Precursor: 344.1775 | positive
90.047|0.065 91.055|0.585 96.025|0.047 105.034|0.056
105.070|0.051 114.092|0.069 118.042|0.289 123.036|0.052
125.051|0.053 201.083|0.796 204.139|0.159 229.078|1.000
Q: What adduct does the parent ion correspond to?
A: [M+H]+
Q: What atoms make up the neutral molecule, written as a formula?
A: C19H22FN3O2
Q: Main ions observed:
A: 229.078 C13H10FN2O+, 201.083 C12H10FN2+, 91.055 C7H7+
Q: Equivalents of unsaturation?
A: 10
Q: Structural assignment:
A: CC1CN(C(=O)c2ccc(CNc3ccc(F)cn3)cc2)CC(C)O1
Q: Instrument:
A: Bruker timsTOF Pro 2
Q: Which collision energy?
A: 40 eV
Q: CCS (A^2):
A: 190.2
